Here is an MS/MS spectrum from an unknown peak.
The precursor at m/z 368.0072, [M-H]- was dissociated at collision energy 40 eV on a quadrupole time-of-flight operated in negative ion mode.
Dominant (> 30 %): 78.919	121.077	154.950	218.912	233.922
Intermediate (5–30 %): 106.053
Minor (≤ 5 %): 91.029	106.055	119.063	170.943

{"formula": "C14H16BrN3O2S", "smiles": "O=S(=O)(c1ccc(Br)cc1)N1CCC(c2ncc[nH]2)CC1", "name": "1-(4-bromobenzenesulfonyl)-4-(1H-imidazol-2-yl)piperidine"}
